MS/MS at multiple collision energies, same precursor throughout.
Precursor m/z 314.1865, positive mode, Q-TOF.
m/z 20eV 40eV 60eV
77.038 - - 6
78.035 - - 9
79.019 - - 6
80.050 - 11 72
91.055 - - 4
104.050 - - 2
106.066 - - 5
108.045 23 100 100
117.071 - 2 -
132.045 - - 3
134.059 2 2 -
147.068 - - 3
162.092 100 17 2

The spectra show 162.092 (C10H12NO+) as the strongest signal at low energy, with 108.045 (C6H6NO+) taking its place at high energy.
Q: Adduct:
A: [M+H]+
Q: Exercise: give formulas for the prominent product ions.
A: 162.092 C10H12NO+; 108.045 C6H6NO+; 80.050 C5H6N+
Q: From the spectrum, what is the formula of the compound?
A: C18H23N3O2
Q: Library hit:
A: {[6-(cyclopropylmethoxy)pyridin-3-yl]methyl}[1-(2-methoxypyridin-4-yl)ethyl]amine
Q: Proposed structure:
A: COc1cc(C(C)NCc2ccc(OCC3CC3)nc2)ccn1
